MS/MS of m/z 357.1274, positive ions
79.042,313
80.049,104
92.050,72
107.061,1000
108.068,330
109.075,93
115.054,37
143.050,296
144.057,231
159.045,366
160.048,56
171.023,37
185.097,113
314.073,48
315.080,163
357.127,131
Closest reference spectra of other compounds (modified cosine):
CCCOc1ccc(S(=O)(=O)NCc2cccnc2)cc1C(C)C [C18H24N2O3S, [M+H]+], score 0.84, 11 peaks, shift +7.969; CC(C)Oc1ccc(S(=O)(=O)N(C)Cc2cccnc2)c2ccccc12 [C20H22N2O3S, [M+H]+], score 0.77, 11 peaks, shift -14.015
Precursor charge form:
[M+H]+
Write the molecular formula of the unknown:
C19H20N2O3S
Annotated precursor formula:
C19H21N2O3S+
Groups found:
sulfonamide; benzene ring; pyridine
Which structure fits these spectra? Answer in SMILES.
CCCOc1ccc(S(=O)(=O)NCc2cccnc2)c2ccccc12
Instrument:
Bruker timsTOF Pro 2
Energy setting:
40 eV
CCS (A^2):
191.0
